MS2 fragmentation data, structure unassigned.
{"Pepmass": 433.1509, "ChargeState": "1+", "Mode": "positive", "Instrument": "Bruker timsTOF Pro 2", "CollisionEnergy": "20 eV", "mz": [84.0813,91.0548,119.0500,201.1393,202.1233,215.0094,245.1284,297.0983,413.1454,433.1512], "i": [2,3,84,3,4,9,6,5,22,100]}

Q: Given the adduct [M+H]+, what is the neutral mass? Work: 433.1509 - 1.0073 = 432.1436 Da.
Formula: C21H22F2N4O2S, +1.1 ppm, RDBE 12 (one of 226 candidates at 10 ppm).
Fragment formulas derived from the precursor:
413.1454 C21H22FN4O2S+, loss of hydrogen fluoride (FH)
297.0983 C13H15F2N4S+, loss of C8H8O2
245.1284 C14H17N2O2+, loss of C7H6F2N2S
215.0094 C8H5F2N2OS+, loss of C13H18N2O
The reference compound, Cc1ccc(C(=O)N2CCC(NC(=O)c3cc4c(C(F)F)nn(C)c4s3)CC2)cc1, has the formula C21H22F2N4O2S.
